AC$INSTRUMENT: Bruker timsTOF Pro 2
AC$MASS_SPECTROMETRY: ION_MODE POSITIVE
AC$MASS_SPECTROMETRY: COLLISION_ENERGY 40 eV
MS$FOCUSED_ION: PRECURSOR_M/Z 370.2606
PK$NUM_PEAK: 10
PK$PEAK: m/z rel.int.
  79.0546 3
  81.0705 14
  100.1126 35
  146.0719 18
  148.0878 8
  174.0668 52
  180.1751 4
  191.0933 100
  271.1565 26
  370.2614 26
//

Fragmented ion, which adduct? [M+H]+. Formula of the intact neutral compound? C21H31N5O. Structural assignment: Cc1cc(C(=O)NC2CCC(N3CCC(C)CC3)CC2)c2cnn(C)c2n1. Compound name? 1,6-dimethyl-N-[4-(4-methylpiperidin-1-yl)cyclohexyl]-1H-pyrazolo[3,4-b]pyridine-4-carboxamide.
